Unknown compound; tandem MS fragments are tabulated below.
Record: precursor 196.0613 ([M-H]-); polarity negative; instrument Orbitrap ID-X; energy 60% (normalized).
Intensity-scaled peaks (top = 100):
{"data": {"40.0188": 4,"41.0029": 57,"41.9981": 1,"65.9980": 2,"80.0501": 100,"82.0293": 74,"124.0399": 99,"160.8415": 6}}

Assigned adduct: [M-H]-. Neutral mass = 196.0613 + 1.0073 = 197.0686 Da.
Mass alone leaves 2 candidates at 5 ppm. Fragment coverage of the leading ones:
C7H13F2NOS -0.1 ppm, 69%
C9H11NO4 -1.2 ppm, 98%
C7H13F2NOS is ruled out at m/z 124.0399, a fragment that C9H11NO4 explains as C6H6NO2-.
Since C9H11NO4 explains more fragment intensity than any rival, it was chosen (-1.2 ppm, RDBE 5).
Given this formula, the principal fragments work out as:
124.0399 C6H6NO2-, loss of C3H4O2
82.0293 C4H4NO-, loss of C5H6O3
80.0501 C5H6N-, loss of C4H4O4
41.0029 C2HO-, loss of C7H9NO3
Structure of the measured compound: 3-(4-hydroxy-6-methyl-2-oxo-1,2-dihydropyridin-1-yl)propanoic acid, C9H11NO4, Cc1cc(O)cc(=O)n1CCC(=O)O.
What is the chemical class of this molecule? Pyridines and derivatives
